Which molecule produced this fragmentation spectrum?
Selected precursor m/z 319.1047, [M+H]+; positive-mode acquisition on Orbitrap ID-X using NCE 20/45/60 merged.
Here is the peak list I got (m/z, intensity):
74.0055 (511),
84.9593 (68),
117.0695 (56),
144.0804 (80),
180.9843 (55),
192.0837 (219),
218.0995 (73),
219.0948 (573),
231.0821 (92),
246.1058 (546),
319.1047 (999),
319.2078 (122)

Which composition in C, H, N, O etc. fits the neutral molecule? C15H18N4S2. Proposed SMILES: CSc1nncc(-c2cc3c(c(SC)n2)CCCCC3)n1.
